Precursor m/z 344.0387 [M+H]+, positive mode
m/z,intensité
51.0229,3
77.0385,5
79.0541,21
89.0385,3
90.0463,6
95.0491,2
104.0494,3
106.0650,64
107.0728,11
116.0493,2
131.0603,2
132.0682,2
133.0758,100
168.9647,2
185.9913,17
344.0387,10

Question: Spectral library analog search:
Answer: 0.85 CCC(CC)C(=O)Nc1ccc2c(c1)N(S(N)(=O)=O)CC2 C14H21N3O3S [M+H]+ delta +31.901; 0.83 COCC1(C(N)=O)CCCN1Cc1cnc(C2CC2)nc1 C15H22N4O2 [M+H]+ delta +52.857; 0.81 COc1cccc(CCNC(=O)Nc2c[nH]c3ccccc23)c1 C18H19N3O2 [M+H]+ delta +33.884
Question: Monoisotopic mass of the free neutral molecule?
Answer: 343.0320
Question: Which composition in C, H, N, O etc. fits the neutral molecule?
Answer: C16H14BrN3O
Question: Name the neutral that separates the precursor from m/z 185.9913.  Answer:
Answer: C9H6N2O
Question: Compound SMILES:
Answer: Cc1cc(Br)ccc1NC(=O)Nc1c[nH]c2ccccc12
Question: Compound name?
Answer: 1-(4-bromo-2-methylphenyl)-3-(1H-indol-3-yl)urea
Question: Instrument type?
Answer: Orbitrap ID-X, MSn scans merged into one pseudo-MS2
Question: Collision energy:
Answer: merged NCE 20/30/40/60
